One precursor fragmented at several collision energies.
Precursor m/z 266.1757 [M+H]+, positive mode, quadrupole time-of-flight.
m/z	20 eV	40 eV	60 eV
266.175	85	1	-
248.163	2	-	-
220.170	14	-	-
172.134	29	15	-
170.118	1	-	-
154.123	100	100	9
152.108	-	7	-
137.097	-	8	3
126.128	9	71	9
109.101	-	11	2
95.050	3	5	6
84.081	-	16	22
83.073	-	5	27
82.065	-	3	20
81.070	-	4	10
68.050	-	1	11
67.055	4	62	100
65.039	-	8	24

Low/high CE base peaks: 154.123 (C9H16NO+) / 67.055 (C5H7+).
Q: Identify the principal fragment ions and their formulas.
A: 220.170 C14H22NO+; 172.134 C9H18NO2+; 154.123 C9H16NO+; 126.128 C8H16N+; 109.101 C8H13+; 84.081 C5H10N+; 83.073 C5H9N+; 82.065 C5H8N+
Q: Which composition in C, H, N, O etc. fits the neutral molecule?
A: C15H23NO3
Q: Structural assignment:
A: CC(C)(C(=O)O)C1CCCN(C(=O)C2CC=CC2)C1
Q: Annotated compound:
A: 2-[1-(cyclopent-3-ene-1-carbonyl)piperidin-3-yl]-2-methylpropanoic acid
